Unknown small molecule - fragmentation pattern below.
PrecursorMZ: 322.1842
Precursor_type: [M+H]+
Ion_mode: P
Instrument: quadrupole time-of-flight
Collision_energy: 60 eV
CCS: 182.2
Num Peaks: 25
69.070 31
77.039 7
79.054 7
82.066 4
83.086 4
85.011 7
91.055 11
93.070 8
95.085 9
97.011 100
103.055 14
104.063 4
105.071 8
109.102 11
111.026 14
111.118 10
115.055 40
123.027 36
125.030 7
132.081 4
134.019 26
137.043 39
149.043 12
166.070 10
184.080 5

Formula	C18H27NO2S
Smiles	CC1(C)CCCC(C(=O)N2CC(CO)C(c3ccsc3)C2)C1
